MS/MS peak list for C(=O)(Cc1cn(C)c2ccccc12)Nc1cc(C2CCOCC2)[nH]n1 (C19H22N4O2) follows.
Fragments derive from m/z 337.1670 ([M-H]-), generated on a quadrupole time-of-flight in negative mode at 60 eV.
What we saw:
# Big peaks, over 30%
136.0876, 162.0669
# Mid-size peaks, 5 to 30%
121.0639, 147.0431, 148.0874, 155.0373, 174.0668, 192.0773
CCS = 195.7
